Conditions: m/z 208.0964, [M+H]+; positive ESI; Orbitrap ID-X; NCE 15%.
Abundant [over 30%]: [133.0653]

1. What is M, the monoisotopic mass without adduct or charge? 207.0895
2. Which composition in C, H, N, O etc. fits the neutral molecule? C11H13NO3
3. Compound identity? 3,5-dimethylbenzoic acid glycine
4. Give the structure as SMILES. Cc1cc(C)cc(C(=O)NCC(=O)O)c1
